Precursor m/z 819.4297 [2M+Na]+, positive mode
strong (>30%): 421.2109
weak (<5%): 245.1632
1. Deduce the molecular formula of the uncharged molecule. C23H30N2O4
2. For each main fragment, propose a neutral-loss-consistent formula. 421.2109 C23H30N2NaO4+
3. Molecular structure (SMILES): O=C(O)c1ccccc1CCC(=O)N1CCC2(CC1)CC2C(=O)N1CCCCC1
4. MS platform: Bruker timsTOF Pro 2
5. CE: 40 eV
6. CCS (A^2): 276.7
